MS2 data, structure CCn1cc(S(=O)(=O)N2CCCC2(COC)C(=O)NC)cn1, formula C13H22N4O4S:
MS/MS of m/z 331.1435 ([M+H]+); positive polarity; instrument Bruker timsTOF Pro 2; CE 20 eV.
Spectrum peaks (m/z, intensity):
82.0653 | 3 [C5H8N+]
112.0759 | 6 [C6H10NO+]
114.0918 | 100 [C6H12NO+]
123.0921 | 4 [C7H11N2+]
145.0439 | 3 [C5H9N2OS+]
159.0227 | 6
235.0752 | 3 [C8H15N2O4S+]
240.0802 | 3 [C10H14N3O2S+]
242.0960 | 7 [C10H16N3O2S+]
272.1070 | 32 [C11H18N3O3S+]
299.1169 | 8 [C12H19N4O3S+]
331.1432 | 9 [C13H23N4O4S+]
CCS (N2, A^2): 171.4
